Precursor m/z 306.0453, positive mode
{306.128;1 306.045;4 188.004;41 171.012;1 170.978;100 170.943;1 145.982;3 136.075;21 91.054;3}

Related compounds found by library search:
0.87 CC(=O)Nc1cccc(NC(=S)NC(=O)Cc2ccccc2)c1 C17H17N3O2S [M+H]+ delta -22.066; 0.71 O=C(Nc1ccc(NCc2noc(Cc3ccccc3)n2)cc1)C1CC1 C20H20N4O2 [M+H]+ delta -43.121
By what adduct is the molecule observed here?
[M+H]+
Neutral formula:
C14H12ClN3OS
If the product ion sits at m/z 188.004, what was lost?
C8H6O
In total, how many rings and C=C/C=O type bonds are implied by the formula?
10
Predicted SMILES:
O=C(Cc1ccccc1)NC(=S)Nc1ccc(Cl)cn1
Name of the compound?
N-(5-chloro-2-pyridinyl)-N'-(phenylacetyl)thiourea
Which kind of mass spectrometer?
Orbitrap ID-X
CE:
20% (normalized)
